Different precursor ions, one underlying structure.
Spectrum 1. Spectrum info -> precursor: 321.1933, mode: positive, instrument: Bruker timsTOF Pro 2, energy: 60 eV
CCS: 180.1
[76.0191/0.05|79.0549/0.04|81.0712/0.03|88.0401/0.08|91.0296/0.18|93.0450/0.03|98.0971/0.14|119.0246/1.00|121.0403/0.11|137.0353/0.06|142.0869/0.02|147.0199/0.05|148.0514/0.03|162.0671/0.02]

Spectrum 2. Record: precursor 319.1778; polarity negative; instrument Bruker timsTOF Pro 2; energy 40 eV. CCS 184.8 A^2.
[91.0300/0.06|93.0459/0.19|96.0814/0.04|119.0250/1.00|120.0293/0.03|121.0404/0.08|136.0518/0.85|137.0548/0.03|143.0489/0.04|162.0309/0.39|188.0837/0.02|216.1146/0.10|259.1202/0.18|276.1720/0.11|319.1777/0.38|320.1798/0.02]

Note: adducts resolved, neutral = 320.1860 from 321.1933 as [M+H]+, 320.1851 from 319.1778 as [M-H]-.
Formula	C16H24N4O3
Fragments	from the [M+H]+ precursor, 121.0403 C6H5N2O+; 119.0246 C6H3N2O+; 98.0971 C6H12N+; 91.0296 C5H3N2+; 76.0191 C5H2N+
Name	N-(6-carbamoylpyridin-3-yl)-4-propoxyazepane-1-carboxamide
Smiles	CCCOC1CCCN(C(=O)Nc2ccc(C(N)=O)nc2)CC1
